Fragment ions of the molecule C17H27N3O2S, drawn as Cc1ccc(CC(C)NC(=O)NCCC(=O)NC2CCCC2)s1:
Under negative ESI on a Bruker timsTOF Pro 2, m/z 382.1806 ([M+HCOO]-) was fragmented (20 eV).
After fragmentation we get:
<mz_values>138.0934 155.1188 197.0739 198.1232 336.1758</mz_values>
<intensity_values>0.396 0.422 0.076 0.153 1.000</intensity_values>
CCS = 194.6
